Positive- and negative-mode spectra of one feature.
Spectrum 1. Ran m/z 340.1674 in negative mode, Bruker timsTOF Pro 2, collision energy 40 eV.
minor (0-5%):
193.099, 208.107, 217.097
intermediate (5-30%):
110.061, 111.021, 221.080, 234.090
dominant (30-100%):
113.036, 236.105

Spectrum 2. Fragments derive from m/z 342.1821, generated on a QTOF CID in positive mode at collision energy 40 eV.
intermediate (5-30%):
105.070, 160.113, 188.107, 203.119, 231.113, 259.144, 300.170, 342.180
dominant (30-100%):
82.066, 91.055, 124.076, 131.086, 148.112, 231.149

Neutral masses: 341.1747 from 340.1674 as [M-H]-, 341.1748 from 342.1821 as [M+H]+.
1. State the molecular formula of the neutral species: C19H23N3O3
2. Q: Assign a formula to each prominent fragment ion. from the [M-H]- precursor, 236.105 C11H14N3O3-, 234.090 C11H12N3O3-, 221.080 C10H11N3O3-, 113.036 C4H5N2O2-, 111.021 C4H3N2O2-
3. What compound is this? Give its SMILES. Cc1noc(C)c1CCN1C(=O)NC(C)(CCc2ccccc2)C1=O
